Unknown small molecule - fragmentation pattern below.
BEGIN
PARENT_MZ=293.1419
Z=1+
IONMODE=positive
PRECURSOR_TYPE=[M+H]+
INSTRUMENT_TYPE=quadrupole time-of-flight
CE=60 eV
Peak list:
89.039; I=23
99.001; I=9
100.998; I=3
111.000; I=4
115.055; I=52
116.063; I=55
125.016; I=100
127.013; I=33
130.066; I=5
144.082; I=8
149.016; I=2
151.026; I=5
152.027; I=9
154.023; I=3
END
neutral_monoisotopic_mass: 292.1342
Precursor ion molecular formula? C16H22ClN2O+
Exercise: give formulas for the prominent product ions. 152.027 C8H7ClN+; 125.016 C7H6Cl+; 116.063 C9H8+; 115.055 C9H7+; 89.039 C7H5+
State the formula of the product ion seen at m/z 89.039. C7H5+
Proposed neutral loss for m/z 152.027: C8H15NO
Do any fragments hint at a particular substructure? 125.016 = chlorobenzyl
Assigned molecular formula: C16H21ClN2O
Note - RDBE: 7
functional_groups: amide, secondary amine, benzene ring, aryl chloride
Identify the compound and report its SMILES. O=C(CNC1(c2cccc(Cl)c2)CC1)NCC1CCC1
Identify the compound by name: 2-{[1-(3-chlorophenyl)cyclopropyl]amino}-N-(cyclobutylmethyl)acetamide
